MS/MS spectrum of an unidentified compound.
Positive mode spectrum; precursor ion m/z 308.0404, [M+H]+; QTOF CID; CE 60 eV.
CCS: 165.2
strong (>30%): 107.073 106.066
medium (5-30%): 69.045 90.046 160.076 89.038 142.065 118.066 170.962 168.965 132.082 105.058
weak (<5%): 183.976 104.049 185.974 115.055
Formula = C13H14BrN3O
Groups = amide; benzene ring; pyrazole; aryl bromide
Smiles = Cc1cc(NC(=O)CCn2cccn2)ccc1Br
Name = N-(4-bromo-3-methylphenyl)-3-(1H-pyrazol-1-yl)propanamide
